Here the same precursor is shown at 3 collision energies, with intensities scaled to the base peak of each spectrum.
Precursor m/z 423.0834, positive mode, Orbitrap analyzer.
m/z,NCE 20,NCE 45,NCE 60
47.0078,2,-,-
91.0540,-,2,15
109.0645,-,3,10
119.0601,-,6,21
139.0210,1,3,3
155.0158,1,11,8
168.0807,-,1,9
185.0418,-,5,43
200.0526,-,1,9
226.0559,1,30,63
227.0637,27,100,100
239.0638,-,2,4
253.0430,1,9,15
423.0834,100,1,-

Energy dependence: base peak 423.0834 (C22H19N2O3S2+) at low CE -> 227.0637 (C13H11N2S+) at high CE.
What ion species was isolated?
[M+H]+
Main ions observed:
253.0430 C14H9N2OS+, 227.0637 C13H11N2S+, 155.0158 C7H7O2S+, 91.0540 C7H7+
Anyone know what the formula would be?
C22H18N2O3S2
Canonical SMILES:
Cc1ccc(S(=O)(=O)CC(=O)Nc2nc(-c3ccc4ccccc4c3)cs2)cc1
